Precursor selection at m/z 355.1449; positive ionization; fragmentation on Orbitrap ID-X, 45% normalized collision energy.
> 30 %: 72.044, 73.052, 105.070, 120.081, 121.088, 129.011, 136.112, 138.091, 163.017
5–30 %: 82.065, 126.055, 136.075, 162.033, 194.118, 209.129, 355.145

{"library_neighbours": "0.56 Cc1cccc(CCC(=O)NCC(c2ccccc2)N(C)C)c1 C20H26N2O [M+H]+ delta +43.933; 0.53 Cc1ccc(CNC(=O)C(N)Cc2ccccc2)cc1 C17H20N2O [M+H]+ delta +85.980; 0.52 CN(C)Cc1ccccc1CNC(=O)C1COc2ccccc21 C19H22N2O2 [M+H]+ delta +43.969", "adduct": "[M+H]+", "formula": "C15H22N4O4S", "fragments": "138.091 C8H12NO+, 129.011 C4H5N2OS+, 121.088 C8H11N+, 120.081 C8H10N+, 105.070 C8H9+", "groups": "lactam; sulfonamide; piperidine; morpholine; pyrrolidine; imidazole", "smiles": "CN1CC2(CC3CCC(C2)N3S(=O)(=O)c2cn(C)cn2)OCC1=O"}
